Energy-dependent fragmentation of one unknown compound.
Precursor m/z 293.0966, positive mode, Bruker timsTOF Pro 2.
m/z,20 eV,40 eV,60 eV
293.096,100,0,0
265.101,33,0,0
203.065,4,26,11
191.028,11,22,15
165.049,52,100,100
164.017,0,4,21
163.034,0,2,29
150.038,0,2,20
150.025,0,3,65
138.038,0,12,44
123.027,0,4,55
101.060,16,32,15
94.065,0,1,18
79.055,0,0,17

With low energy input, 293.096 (C14H17N2O3S+) is the prominent product ion; with high energy input, 165.049 (C8H9N2S+) is.
What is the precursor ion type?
[M+H]+
Product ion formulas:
265.101 C13H17N2O2S+; 203.065 C11H11N2S+; 191.028 C9H7N2OS+; 165.049 C8H9N2S+; 163.034 C8H7N2S+; 150.038 C8H8NS+; 150.025 C7H6N2S+; 101.060 C5H9O2+
Identify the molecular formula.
C14H16N2O3S
Output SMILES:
n1c(NC(=O)C2OCCOC2C)sc2cc(C)ccc12
